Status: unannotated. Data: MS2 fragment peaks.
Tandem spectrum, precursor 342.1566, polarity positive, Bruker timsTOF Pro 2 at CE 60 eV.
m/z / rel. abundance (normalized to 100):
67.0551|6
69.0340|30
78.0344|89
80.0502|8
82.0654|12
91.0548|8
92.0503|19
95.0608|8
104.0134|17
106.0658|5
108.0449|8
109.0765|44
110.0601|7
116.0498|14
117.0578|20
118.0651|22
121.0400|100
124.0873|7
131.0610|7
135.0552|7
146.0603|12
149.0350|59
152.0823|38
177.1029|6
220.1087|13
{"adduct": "[M+H]+", "formula": "C17H19N5O3", "smiles": "NC(=O)c1ccc(C(=O)N2CCCC(c3noc(C4CC4)n3)C2)cn1"}
